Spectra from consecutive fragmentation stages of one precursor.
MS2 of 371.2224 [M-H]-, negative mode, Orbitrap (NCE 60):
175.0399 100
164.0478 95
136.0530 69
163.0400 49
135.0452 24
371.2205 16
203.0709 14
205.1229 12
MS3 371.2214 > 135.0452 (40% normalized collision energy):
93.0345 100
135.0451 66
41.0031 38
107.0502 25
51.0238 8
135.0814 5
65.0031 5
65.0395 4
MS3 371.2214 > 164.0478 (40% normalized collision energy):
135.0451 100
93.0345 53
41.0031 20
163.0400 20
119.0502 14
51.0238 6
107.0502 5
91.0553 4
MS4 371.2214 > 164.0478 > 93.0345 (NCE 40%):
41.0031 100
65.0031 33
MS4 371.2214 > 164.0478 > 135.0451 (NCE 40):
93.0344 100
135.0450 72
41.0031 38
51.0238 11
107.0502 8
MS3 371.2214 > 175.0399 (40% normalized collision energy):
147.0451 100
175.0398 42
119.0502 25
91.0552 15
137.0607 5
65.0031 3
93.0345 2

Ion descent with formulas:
C23H31O4- -(C15H24O2)-> C8H7O2-
C23H31O4- -(C14H23O)-> C9H8O3- -(C3H3O2)-> C6H5O-
C23H31O4- -(C14H23O)-> C9H8O3- -(CHO)-> C8H7O2-
Formula	C23H32O4
Smiles	CC(=CCc1c(O)cc(C)c(C=O)c1O)CCC1(C)C(C)CCC(=O)C1C
Name	LL-Z1272.Episilon
